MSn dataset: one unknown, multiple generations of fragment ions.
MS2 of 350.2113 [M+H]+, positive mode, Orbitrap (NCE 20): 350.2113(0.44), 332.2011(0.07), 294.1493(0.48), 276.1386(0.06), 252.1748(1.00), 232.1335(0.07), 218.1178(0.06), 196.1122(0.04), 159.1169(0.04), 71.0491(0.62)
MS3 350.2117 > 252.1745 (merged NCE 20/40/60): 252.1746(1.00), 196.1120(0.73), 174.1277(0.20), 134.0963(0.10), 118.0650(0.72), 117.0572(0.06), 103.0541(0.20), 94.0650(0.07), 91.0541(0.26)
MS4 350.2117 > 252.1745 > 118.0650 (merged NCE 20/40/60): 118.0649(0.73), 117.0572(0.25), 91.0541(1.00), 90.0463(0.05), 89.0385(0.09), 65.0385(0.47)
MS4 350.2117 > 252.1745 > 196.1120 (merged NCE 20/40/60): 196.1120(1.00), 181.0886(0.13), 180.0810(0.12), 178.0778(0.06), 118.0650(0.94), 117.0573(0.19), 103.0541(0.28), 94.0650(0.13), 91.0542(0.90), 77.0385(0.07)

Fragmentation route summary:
C23H28NO2+ -(C5H6O2)-> C18H22N+ -(C10H14)-> C8H8N+
C23H28NO2+ -(C5H6O2)-> C18H22N+ -(C4H8)-> C14H14N+
{"formula": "C23H27NO2", "smiles": "CC1(c2ccccc2)CC(C)(C)N(C(=O)C2CCCO2)c2ccccc21"}
